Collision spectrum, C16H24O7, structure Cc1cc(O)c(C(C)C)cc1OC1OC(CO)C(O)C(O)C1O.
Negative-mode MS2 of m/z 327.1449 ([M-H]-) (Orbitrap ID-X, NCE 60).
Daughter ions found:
质荷比,相对强度 %,归属
165.0921,4,C10H13O2-
164.0841,83,C10H12O2-
149.0607,100,C9H9O2-
136.0531,2,C8H8O2-
134.0373,8,C8H6O2-
122.0370,2,C7H6O2-
